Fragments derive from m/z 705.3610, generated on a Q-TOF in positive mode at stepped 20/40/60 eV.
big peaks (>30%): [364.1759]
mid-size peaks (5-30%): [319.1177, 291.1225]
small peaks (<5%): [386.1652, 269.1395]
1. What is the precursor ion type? [2M+Na]+
2. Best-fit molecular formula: C18H23N5O2
3. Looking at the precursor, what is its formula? C36H46N10NaO4+
4. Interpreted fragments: 319.1177 C16H16N4NaO2+, 291.1225 C15H16N4NaO+
5. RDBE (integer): 10
6. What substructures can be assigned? amide; benzene ring; pyrimidine
7. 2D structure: CNc1nc(C)cc(C(=O)NC(Cc2ccccc2)C(=O)N(C)C)n1
